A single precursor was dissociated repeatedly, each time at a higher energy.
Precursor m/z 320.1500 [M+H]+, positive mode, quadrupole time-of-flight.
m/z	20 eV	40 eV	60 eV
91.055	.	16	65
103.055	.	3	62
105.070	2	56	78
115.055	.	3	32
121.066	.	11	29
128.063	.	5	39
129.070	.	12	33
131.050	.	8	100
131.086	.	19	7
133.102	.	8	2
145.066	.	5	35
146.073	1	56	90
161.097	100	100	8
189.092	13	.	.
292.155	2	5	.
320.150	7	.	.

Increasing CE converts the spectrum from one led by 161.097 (C11H13O+) to one led by 131.050 (C9H7O+).
State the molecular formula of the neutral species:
C17H21NO5
Give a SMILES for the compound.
COc1cc(C2(C(=O)N3CCOC(C(=O)O)C3)CC2)ccc1C
